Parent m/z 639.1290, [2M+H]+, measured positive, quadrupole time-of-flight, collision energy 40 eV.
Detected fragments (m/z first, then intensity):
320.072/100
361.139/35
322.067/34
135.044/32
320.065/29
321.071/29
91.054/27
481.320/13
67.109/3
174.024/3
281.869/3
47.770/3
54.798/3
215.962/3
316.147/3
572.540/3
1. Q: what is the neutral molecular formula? C16H14ClNO4
2. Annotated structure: COCc1cccc(C(=O)Nc2ccc(C(=O)O)c(Cl)c2)c1
